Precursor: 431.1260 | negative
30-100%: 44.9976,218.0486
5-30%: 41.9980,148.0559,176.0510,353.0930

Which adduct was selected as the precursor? [M+HCOO]-
Neutral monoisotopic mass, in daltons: 386.1278
Composition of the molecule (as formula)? C20H19FN2O5
Assign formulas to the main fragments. 353.0930 C19H14FN2O4-; 44.9976 CHO2-; 41.9980 CNO-
Motif-indicating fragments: 41.9980 = cyanate
Translate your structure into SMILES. COC(=O)N1CCc2ccc(F)cc2C1C(=O)NCc1ccc2c(c1)OCO2
Which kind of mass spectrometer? Orbitrap ID-X
CE: NCE 60%
